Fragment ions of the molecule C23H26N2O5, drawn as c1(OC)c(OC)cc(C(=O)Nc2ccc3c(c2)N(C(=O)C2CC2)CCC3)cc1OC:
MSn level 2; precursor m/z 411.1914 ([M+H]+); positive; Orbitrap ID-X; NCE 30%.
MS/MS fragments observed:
high, over 30%: 195.065 / 243.113 / 411.191 / 343.165 / 169.005 / 154.062
mid, 5 to 30%: 169.086 / 393.181
